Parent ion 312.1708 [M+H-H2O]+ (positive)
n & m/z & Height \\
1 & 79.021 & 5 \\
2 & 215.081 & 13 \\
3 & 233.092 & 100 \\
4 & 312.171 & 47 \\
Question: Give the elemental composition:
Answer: C18H23N3O3
Question: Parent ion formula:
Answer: C18H22N3O2+
Question: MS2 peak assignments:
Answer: 215.081 C12H11N2O2+
Question: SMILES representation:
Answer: COc1ccc(C)cc1-n1ccc(C(=O)N(C)CC(O)C2CC2)n1
Question: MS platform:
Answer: Orbitrap ID-X
Question: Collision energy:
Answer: NCE 20%
